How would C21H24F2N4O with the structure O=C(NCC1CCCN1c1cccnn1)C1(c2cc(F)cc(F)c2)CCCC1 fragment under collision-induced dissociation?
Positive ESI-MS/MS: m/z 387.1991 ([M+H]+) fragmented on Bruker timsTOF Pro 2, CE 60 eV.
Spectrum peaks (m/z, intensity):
Large (over 30%) | 127.036 [C7H5F2+]; 162.103
Medium (5 to 30%) | 108.056; 120.057; 134.072; 181.083 [C11H11F2+]
Small (up to 5%) | 81.045 [C4H5N2+]; 153.052 [C9H7F2+]
Ion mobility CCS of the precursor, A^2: 193.2
